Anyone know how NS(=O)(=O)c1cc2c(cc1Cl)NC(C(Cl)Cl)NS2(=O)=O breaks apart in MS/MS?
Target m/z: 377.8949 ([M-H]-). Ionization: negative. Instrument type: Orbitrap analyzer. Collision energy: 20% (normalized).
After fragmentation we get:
241.979 100 | 305.940 98 | 214.968 3 | 110.007 3
